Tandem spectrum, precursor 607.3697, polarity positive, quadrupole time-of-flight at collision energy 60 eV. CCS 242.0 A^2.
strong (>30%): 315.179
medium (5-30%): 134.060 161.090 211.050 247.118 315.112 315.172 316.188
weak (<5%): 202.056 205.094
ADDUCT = [2M+Na]+
FORMULA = C15H24N4O2
PRECURSOR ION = C30H48N8NaO4+
GROUPS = urea; piperidine
SMILES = CN(C)C(=O)N1CCC(c2nc(C3CC3(C)C)no2)CC1
